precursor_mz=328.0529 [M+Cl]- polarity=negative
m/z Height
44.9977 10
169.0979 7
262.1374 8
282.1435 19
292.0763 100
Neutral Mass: 293.0834
Formula: C13H15N3O3S
Fragments: 292.0763 C13H14N3O3S-
Smiles: COc1cccc2c1CCC2NS(=O)(=O)c1cn[nH]c1
Instrument: Orbitrap ID-X
Collision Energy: 15% (normalized)
